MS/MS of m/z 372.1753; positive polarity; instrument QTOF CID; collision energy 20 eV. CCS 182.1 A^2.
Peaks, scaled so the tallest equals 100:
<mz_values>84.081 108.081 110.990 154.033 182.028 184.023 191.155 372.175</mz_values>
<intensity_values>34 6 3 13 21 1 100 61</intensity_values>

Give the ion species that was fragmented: [M+H]+
Candidate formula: C20H25N3O2S
Inferred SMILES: CC(NC(=O)c1cccs1)C(=O)N1CCC(N(C)c2ccccc2)CC1
Compound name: N-(1-{4-[methyl(phenyl)amino]piperidin-1-yl}-1-oxopropan-2-yl)thiophene-2-carboxamide
